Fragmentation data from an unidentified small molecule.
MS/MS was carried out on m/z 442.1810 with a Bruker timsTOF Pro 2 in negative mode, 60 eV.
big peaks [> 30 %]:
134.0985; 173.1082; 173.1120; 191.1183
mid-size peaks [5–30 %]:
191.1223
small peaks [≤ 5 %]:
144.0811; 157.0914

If [M+HCOO]- is correct, the neutral compound is 442.1810 - 44.9982 = 397.1828 Da.
A 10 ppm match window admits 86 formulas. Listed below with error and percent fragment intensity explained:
C15H27N9S2 -0.7 ppm, 100%
C22H27N3O2S +1.0 ppm, 100%
C19H28FN3O3S -1.9 ppm, 100%
C17H28ClN7S +3.2 ppm, 100%
C19H26ClF2N5 -4.2 ppm, 100%
C22H27N3O2S and C15H27N9S2 tie on the fragments. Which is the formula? C22H27N3O2S (+1.0 ppm, RDBE 11).
Candidate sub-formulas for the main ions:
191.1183 C11H15N2O-, loss of C12H13NO3S
173.1082 C11H13N2-, loss of C12H15NO4S
144.0811 C10H10N-, loss of C13H18N2O4S
134.0985 C9H12N-, loss of C14H16N2O4S
Fragmentation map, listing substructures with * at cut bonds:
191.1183 *NCC(=O)Nc1c(C)cc(C)cc1C
134.0985 *Nc1c(C)cc(C)cc1C
Assigned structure Cc1cc(C)c(NC(=O)CNC(=O)CN2CCCSc3ccccc32)c(C)c1; molecular formula C22H27N3O2S.
